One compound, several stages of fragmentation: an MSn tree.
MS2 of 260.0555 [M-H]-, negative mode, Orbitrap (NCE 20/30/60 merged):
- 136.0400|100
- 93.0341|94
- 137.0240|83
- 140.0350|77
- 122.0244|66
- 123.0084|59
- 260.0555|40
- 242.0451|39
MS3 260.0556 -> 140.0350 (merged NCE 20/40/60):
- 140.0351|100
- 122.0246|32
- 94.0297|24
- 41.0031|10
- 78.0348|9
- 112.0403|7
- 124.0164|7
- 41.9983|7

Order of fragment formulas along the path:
C13H10NO5- -(C7H4O2)-> C6H6NO3-
Formula	C13H11NO5
Smiles	c1cccc(O)c1C(=O)NC1=CC(=O)C2OC2C1O
Name	(+)-DHMEQ
